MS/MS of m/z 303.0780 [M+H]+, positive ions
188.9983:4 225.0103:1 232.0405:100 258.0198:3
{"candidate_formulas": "C16H15O4P (-0.2 ppm), C12H16Cl2N4O (+2.0 ppm), C10H15ClN6OS (-3.1 ppm), C12H24Cl2S2 (+3.6 ppm); 30 CHNOPSFCl formulas within 5 ppm", "formula": "C12H16Cl2N4O", "groups": "urea, pyridine, piperazine, aryl chloride", "smiles": "Clc1cnc(N2CCN(C(=O)NCC)CC2)c(Cl)c1", "instrument": "Orbitrap ID-X", "collision_energy": "NCE 15"}
